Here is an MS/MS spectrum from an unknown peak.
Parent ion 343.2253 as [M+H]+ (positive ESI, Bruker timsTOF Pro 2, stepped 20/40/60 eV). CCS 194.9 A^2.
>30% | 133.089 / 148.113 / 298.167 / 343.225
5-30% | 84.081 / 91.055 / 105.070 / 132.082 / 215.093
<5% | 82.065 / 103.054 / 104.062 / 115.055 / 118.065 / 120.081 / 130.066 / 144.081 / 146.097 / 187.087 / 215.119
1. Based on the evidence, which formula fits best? C18H26N6O
2. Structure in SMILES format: CN(C)CC(NC(=O)c1cn(C2CCNCC2)nn1)c1ccccc1
